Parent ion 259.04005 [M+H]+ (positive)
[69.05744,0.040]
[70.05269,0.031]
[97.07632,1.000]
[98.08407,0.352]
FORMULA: C11H12Cl2N2O
FRAGMENTS: 98.08407 C5H10N2+; 97.07632 C5H9N2+; 69.05744 C4H7N+
CLASS: Benzenoids > Benzene and substituted derivatives > Halobenzenes
NAME: Lofexidine
SMILES: C1CN=C(C(C)Oc2c(Cl)cccc2Cl)N1
INSTRUMENT: Orbitrap ID-X
COLLISION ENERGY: NCE 60%
